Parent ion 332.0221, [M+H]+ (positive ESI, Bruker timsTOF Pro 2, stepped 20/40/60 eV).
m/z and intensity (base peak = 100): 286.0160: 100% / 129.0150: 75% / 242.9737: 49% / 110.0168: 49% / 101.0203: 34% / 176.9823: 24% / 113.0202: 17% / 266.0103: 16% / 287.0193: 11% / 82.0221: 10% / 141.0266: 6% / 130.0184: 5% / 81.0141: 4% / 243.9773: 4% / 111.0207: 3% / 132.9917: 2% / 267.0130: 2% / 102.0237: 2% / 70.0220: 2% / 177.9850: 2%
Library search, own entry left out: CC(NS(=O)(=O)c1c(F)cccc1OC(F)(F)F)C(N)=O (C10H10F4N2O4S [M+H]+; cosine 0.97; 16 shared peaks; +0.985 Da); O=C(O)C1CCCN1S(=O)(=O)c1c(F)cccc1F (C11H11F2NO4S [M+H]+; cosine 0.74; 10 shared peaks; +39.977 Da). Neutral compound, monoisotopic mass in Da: 331.0138. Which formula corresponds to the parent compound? C10H9F4NO5S. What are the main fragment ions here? 286.0160 C9H8F4NO3S+, 242.9737 C7H3F4O3S+, 110.0168 C6H3FO+. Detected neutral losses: CH2O2 (formic acid (or H2O + CO)) to 286.0160. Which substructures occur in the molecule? carboxylic acid; sulfonamide; benzene ring; trifluoromethyl; aryl fluoride. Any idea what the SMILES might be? CC(NS(=O)(=O)c1c(F)cccc1OC(F)(F)F)C(=O)O. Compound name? 2-[2-fluoro-6-(trifluoromethoxy)benzenesulfonamido]propanoic acid.
